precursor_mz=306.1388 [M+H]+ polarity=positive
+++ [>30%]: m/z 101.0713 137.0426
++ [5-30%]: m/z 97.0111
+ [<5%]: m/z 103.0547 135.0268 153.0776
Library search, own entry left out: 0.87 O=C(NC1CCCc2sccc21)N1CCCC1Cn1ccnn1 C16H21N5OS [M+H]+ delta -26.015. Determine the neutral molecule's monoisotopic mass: 305.1310. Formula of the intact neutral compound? C14H19N5OS. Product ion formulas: 137.0426 C8H9S+; 135.0268 C8H7S+; 101.0713 C4H9N2O+; 97.0111 C5H5S+. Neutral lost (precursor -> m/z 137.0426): C6H11N5O. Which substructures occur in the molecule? urea, thiophene. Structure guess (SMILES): CC(Cn1cncn1)NC(=O)NC1CCCc2sccc21. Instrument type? Bruker timsTOF Pro 2. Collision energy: 40 eV. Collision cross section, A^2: 165.2.
